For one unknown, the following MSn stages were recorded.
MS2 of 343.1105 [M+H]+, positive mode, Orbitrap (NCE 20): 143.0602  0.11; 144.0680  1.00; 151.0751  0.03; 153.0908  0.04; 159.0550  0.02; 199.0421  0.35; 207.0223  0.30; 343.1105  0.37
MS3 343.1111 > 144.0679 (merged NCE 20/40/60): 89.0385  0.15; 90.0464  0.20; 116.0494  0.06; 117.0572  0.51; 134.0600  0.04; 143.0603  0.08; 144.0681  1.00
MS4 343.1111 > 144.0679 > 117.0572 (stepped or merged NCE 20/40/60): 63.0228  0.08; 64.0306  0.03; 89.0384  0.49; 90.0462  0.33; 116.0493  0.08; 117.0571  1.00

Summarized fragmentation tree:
C18H19N2O3S+ -(C9H11O3S)-> C9H8N2+ -(CHN)-> C8H7N+
- Composition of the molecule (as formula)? C18H18N2O3S
- Please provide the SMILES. c1cnc2c(NS(=O)(=O)c3ccc(C)cc3OCC)cccc2c1
